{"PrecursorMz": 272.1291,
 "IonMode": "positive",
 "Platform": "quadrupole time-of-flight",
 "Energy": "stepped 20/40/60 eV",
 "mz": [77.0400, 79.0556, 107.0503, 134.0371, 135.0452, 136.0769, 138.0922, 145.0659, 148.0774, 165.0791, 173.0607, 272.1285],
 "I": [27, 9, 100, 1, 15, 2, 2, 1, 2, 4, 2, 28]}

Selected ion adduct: [M+H]+
How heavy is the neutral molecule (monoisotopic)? 271.1208
Candidate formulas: C10H23Cl2N3O (0.0 ppm), C16H17NO3 (+3.6 ppm), C11H18ClN5O (+6.8 ppm), C11H23F2NS2 (-8.0 ppm), C9H14FN7O2 (+9.3 ppm); 21 CHNOPSFCl formulas within 10 ppm
Identify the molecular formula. C16H17NO3
MS2 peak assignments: 135.0452 C8H7O2+; 107.0503 C7H7O+; 77.0400 C6H5+
DBE: 9
SMILES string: CN(Cc1cccc(O)c1)C(=O)C1CC1c1ccco1
